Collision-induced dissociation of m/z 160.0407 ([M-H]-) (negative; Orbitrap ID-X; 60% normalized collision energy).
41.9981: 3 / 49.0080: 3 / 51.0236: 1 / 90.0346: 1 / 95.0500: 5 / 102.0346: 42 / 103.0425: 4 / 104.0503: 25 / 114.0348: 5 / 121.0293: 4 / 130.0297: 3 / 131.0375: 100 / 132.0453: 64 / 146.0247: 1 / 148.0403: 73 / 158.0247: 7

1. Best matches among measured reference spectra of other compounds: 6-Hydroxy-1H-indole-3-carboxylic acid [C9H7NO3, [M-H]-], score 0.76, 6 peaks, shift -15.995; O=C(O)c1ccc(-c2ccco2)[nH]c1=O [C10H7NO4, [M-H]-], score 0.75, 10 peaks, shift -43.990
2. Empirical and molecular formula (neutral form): C9H7NO2
3. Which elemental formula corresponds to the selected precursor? C9H6NO2-
4. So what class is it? Organoheterocyclic compounds > Indoles and derivatives > Hydroxyindoles
5. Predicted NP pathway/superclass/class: Alkaloids / Tryptophan alkaloids / Simple indole alkaloids
6. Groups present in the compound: aldehyde; phenol; benzene ring; indole
7. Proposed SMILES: O=Cc1c[nH]c2cccc(O)c12
8. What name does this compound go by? 4-hydroxy-1H-indole-3-carbaldehyde
